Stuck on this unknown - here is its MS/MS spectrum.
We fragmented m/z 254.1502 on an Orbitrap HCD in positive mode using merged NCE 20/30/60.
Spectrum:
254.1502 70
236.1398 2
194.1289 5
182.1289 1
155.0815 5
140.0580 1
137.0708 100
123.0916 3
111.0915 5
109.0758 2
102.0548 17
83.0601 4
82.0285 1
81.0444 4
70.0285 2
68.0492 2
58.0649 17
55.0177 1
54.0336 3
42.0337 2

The [M+H]+ assignment implies a neutral mass of 254.1502 - 1.0073 = 253.1429 Da.
Accurate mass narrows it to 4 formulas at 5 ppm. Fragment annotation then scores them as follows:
C12H19N3O3 +1.1 ppm, 100%
C10H21F2N3S +2.0 ppm, 19%
C9H20FN3O4 -3.4 ppm, 21%
C7H20ClN7O +4.5 ppm, 14%
Formula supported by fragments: C12H19N3O3, +1.1 ppm, RDBE 5.
Sub-formulas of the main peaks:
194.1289 C10H16N3O+, loss of acetic acid (C2H4O2)
137.0708 C7H9N2O+, loss of C5H11NO2
111.0915 C6H11N2+, loss of C6H9NO3
102.0548 C4H8NO2+, loss of C8H12N2O
58.0649 C3H8N+, loss of C9H12N2O3
Formula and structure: C12H19N3O3; CCc1cc(C(=O)N(CC)CCC(=O)O)n(C)n1
